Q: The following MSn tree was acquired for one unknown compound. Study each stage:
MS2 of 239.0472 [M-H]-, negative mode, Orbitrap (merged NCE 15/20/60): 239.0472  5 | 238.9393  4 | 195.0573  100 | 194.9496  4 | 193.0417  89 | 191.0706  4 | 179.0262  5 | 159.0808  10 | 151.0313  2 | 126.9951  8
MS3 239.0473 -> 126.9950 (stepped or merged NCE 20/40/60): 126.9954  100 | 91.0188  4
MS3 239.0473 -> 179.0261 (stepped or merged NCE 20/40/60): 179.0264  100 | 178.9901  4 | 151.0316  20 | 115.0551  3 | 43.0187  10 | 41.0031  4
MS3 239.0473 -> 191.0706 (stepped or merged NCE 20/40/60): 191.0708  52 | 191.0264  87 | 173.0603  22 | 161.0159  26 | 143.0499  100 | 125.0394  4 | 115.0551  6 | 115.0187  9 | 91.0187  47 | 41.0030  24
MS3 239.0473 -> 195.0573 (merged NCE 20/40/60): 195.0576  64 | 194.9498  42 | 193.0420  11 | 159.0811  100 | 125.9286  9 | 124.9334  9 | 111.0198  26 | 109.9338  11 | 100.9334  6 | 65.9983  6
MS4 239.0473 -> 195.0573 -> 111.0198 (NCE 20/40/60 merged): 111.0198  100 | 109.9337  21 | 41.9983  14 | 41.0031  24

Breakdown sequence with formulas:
C12H12ClO3- -(C2H4O2)-> C10H8ClO-
C12H12ClO3- -(CHCl)-> C11H11O3-
C12H12ClO3- -(CO2)-> C11H12ClO-
formula	C12H13ClO3
smiles	O=C(O)C1(c2ccc(Cl)cc2)CCOCC1
